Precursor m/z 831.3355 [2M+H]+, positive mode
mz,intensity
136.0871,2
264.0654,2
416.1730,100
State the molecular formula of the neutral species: C23H21N5O3. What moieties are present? amide; imide; benzene ring. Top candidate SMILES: Cc1nc2n(n1)CCCC2NC(=O)c1ccc(CN2C(=O)c3ccccc3C2=O)cc1. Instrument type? Bruker timsTOF Pro 2. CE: 40 eV. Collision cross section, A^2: 268.5.
